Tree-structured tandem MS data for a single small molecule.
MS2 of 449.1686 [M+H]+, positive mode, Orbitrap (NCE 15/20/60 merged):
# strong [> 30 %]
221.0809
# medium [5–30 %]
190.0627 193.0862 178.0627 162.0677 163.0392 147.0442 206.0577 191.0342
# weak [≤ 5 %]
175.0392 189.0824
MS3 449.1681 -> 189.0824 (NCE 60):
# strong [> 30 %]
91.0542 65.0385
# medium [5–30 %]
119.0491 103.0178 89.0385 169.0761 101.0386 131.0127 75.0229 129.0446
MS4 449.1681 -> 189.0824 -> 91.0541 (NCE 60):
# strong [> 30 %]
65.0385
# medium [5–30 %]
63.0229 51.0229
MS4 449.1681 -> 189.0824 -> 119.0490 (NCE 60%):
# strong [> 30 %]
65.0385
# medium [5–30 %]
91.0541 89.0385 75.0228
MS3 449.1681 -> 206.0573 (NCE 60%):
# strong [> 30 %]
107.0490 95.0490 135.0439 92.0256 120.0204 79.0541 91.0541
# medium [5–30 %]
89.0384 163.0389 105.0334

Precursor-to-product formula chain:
C23H24F3N2O4+ -(C12H14F2O4)-> C11H10FN2+ -(C4H3FN2)-> C7H7+
C23H24F3N2O4+ -(C12H14F3N2)-> C11H10O4+
1. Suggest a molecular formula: C23H23F3N2O4
2. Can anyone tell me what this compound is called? TG6-10-1
3. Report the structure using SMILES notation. COc1cc(C=CC(=O)NCCn2c(C(F)(F)F)cc3ccccc32)cc(OC)c1OC
